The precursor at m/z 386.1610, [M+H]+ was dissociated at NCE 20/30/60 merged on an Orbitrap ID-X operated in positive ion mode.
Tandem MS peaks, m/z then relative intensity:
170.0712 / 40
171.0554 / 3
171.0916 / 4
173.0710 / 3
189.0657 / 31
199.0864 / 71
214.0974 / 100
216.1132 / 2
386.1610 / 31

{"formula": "C22H19N5O2", "smiles": "O=C(NCCn1nc(-c2ccccc2)ccc1=O)c1cc(-c2ccccc2)n[nH]1"}
